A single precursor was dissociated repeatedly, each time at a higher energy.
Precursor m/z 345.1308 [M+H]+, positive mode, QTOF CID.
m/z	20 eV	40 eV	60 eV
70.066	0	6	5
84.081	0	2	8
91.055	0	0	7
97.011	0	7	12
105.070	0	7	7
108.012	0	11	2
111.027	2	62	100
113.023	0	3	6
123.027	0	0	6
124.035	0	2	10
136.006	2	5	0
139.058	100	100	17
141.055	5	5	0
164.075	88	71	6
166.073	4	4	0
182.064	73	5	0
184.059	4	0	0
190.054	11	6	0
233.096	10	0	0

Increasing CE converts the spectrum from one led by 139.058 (C8H11S+) to one led by 111.027 (C6H7S+).
Question: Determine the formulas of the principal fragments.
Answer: 190.054 C7H12NO3S+, 182.064 C9H12NOS+, 164.075 C6H14NO2S+, 139.058 C8H11S+, 111.027 C6H7S+, 108.012 C2H6NO2S+, 97.011 C5H5S+
Question: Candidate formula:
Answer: C15H24N2O3S2
Question: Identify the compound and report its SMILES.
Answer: Cc1ccc(CC(C)NC(=O)N2CCS(=O)(=O)C(C)C2C)s1
